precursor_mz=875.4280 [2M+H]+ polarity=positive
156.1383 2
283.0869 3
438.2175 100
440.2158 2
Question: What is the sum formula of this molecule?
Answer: C20H31N5O4S
Question: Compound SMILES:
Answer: CS(=O)(=O)N1CCN(c2ccc(NC(=O)N3CCOCC(C4CCC4)C3)cn2)CC1
Question: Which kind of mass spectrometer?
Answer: Bruker timsTOF Pro 2
Question: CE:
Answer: 40 eV
Question: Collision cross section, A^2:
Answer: 285.0
